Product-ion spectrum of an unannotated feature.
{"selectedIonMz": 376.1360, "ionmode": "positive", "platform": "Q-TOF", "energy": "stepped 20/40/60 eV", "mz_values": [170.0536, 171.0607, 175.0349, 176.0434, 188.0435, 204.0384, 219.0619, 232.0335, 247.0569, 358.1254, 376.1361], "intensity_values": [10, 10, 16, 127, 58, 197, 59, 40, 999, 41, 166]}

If [M+H]+ is correct, the neutral compound is 376.1360 - 1.0073 = 375.1287 Da.
With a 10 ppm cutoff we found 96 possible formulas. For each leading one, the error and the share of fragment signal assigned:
C15H25N3O4S2 +0.2 ppm, 100%
C15H17N7O5 -1.0 ppm, 100%
C20H19F2NO4 +1.4 ppm, 100%
Equally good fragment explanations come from C20H19F2NO4 and C15H17N7O5. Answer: C20H19F2NO4, with +1.4 ppm error and RDBE 11.
Working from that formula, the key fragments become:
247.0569 C14H9F2O2+, loss of C6H11NO2
219.0619 C13H9F2O+, loss of C7H11NO3
204.0384 C12H6F2O+, loss of C8H14NO3
188.0435 C12H6F2+, loss of C8H14NO4
176.0434 C11H6F2+, loss of C9H14NO4
Correct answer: COc1ccc(-c2ccc(C(=O)N3CCCC(C(=O)O)C3)c(F)c2)c(F)c1 with formula C20H19F2NO4
